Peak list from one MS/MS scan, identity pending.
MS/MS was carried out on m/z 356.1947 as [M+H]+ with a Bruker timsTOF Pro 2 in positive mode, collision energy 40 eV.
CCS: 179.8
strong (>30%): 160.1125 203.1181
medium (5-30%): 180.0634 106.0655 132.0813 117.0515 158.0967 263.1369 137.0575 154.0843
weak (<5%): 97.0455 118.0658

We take [M+H]+, so the intact neutral weighs 356.1947 - 1.0073 = 355.1874 Da.
Mass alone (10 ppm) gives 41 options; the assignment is C18H24F3N3O, error +0.8 ppm, RDBE 7.
Candidate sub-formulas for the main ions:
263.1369 C12H18F3N2O+, loss of C6H7N
203.1181 C12H15N2O+, loss of C6H10F3N
180.0634 C7H9F3NO+, loss of C11H16N2
160.1125 C11H14N+, loss of C7H11F3N2O
158.0967 C11H12N+, loss of C7H13F3N2O
137.0575 C6H8F3+, loss of C12H17N3O
132.0813 C9H10N+, loss of C9H15F3N2O
117.0515 C6H7F2+, loss of C12H18FN3O
106.0655 C7H8N+, loss of C11H17F3N2O
For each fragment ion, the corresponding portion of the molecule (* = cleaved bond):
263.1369 *CCC(CC*)NC(=O)N1CCCC(C(F)(F)F)C1
203.1181 *C(=O)NC1CCN(c2ccccc2)CC1
180.0634 *C(=O)N1CCCC(C(F)(F)F)C1
160.1125 *C1CCN(c2ccccc2)CC1
Best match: N-(1-phenylpiperidin-4-yl)-3-(trifluoromethyl)piperidine-1-carboxamide (C18H24F3N3O), SMILES O=C(NC1CCN(c2ccccc2)CC1)N1CCCC(C(F)(F)F)C1
